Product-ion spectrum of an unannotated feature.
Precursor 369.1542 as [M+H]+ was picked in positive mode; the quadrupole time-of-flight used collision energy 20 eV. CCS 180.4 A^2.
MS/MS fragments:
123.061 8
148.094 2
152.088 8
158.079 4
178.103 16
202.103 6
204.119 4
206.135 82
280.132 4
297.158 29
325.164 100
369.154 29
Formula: C17H19F3N4O2
Rdbe: 9
Groups: carboxylic acid; tertiary amine; benzene ring; piperidine; aryl fluoride
Smiles: O=C(O)c1nnn(C2CCN(CCc3cccc(F)c3)CC2)c1C(F)F
